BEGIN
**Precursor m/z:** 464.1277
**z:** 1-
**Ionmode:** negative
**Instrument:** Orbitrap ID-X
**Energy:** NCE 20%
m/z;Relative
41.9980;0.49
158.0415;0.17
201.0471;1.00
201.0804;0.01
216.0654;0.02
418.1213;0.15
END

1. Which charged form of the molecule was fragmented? [M+HCOO]-
2. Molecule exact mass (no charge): 419.1293
3. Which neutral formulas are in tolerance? C20H19F2N3O5 (+0.5 ppm), C15H17N9O6 (-1.6 ppm), C17H23ClF5NO3 (+2.0 ppm), C19H17N9OS (+4.3 ppm); 97 CHNOPSFCl formulas within 5 ppm
4. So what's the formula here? C20H19F2N3O5
5. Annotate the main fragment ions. 418.1213 C20H18F2N3O5-, 41.9980 CNO-
6. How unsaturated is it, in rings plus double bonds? 12
7. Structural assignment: c1(NC(=O)NC2CC(=O)N(c3ccc4c(c3)OCCO4)C2)ccc(OC(F)F)cc1
